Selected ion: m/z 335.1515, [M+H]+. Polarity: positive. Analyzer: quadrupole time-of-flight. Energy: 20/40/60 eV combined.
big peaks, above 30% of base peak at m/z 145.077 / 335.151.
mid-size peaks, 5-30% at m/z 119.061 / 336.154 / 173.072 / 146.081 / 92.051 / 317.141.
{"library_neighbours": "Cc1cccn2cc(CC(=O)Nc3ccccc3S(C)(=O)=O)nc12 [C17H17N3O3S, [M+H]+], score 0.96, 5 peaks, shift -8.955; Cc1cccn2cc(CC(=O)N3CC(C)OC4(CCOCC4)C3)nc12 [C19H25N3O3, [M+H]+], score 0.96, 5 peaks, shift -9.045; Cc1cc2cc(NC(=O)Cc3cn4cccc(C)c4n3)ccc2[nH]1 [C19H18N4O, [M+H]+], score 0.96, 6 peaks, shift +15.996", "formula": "C19H18N4O2", "precursor_ion": "C19H19N4O2+", "fragments": "173.072 C10H9N2O+; 145.077 C9H9N2+; 119.061 C7H7N2+", "smiles": "Cc1cccn2cc(CC(=O)Nc3ccc4c(c3)CCC(=O)N4)nc12"}
